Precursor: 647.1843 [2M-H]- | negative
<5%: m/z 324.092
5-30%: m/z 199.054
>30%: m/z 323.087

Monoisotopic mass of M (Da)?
324.0944
What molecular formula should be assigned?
C15H17FN2O3S
Best-matching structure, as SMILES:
Cc1sc(=O)n(CCC(=O)NCc2ccc(O)c(F)c2)c1C
Proper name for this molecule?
3-(4,5-dimethyl-2-oxo-2,3-dihydro-1,3-thiazol-3-yl)-N-[(3-fluoro-4-hydroxyphenyl)methyl]propanamide
MS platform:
Bruker timsTOF Pro 2
CE:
20 eV
CCS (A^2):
239.3
